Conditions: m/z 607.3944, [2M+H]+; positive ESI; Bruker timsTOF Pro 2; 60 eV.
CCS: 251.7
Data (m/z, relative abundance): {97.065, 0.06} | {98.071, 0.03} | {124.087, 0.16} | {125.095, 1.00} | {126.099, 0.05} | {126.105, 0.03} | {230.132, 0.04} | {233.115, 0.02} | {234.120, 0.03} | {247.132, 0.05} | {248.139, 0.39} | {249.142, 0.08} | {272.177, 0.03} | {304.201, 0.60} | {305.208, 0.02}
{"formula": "C17H25N3O2", "groups": "methoxy; benzene ring", "smiles": "c1cc(OCc2nnc(C)n2CC)c(C(C)(C)C)cc1OC"}
